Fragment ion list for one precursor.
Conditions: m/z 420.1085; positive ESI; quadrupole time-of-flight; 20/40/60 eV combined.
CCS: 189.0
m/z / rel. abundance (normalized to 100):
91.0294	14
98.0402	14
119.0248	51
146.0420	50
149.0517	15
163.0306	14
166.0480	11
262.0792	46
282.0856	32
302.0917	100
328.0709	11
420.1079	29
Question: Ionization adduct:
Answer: [M+H]+
Question: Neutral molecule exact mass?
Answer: 419.1005
Question: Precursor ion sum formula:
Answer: C19H14F4N5O2+
Question: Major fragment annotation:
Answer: 328.0709 C14H10F4N3O2+, 302.0917 C13H12F4N3O+, 262.0792 C13H10F2N3O+, 166.0480 C6H7F3NO+, 163.0306 C8H4FN2O+, 91.0294 C5H3N2+
Question: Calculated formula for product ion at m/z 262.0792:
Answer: C13H10F2N3O+
Question: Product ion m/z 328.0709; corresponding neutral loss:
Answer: C5H4N2
Question: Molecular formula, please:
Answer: C19H13F4N5O2
Question: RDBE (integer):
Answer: 14
Question: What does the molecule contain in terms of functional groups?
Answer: amide, nitrile, benzene ring, pyrrolidine, trifluoromethyl, aryl fluoride
Question: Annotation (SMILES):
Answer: N#Cc1ccc(C(=O)N2CCC(c3nc(-c4cccc(F)c4)no3)(C(F)(F)F)C2)[nH]1
